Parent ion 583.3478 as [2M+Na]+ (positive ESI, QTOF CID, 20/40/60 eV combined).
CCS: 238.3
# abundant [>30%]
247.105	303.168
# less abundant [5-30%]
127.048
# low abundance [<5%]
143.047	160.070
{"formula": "C15H24N2O3", "rdbe": "5", "smiles": "Cc1ccc(CNC(=O)NCCO)c(OC(C)(C)C)c1"}
